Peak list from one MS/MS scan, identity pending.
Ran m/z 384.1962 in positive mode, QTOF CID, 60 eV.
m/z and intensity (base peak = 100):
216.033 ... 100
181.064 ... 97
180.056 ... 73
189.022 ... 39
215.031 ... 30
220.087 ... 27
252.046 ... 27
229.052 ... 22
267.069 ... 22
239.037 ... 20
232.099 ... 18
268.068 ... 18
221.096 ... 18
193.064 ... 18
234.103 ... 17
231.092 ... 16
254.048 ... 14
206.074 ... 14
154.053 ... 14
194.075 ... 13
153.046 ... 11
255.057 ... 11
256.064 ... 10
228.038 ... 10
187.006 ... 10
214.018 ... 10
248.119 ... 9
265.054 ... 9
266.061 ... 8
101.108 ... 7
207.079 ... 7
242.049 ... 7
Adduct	[M+H]+
Formula	C21H26ClN5
Smiles	N1(C2CCN(c3c(C#N)cnc4c(Cl)cccc34)CC2C)CCN(C)CC1
Name	8-chloro-4-[3-methyl-4-(4-methylpiperazin-1-yl)piperidin-1-yl]quinoline-3-carbonitrile
